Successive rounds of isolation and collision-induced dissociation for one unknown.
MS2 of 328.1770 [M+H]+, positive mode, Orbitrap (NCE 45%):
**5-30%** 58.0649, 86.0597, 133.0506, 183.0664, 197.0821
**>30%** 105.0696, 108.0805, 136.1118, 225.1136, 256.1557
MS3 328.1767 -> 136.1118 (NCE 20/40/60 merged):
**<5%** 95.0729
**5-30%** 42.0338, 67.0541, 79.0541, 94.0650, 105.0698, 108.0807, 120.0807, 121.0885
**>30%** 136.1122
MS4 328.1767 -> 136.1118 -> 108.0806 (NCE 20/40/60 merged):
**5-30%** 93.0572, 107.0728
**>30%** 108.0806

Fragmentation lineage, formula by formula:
C17H22N5O2+ -(C8H8N4O2)-> C9H14N+ -(C2H4)-> C7H10N+
Formula: C17H21N5O2
Smiles: CC1OC2(CC3CCC(C2)N3c2nccnc2C#N)CN(C)C1=O
Name: 3-{4',6'-dimethyl-5'-oxo-8-azaspiro[bicyclo[3.2.1]octane-3,2'-morpholin]-8-yl}pyrazine-2-carbonitrile
